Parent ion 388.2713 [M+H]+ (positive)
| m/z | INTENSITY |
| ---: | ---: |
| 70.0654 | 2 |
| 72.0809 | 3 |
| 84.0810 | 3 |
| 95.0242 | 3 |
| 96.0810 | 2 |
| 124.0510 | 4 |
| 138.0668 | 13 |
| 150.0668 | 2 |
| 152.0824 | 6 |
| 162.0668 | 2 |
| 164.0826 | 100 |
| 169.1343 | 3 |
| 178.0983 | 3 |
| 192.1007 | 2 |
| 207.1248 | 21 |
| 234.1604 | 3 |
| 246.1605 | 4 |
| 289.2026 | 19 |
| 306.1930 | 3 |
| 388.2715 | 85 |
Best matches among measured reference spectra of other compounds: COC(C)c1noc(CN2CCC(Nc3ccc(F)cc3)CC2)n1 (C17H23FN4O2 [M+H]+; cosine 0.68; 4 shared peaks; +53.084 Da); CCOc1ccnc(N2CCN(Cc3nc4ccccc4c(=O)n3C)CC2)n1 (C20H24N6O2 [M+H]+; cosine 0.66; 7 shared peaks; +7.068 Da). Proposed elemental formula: C21H33N5O2. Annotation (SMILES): O=C(CN1CCCN(c2cncc(OCC3CCCC3)n2)CC1)N1CCCC1. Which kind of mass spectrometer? Bruker timsTOF Pro 2. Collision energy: stepped 20/40/60 eV. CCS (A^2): 198.7.
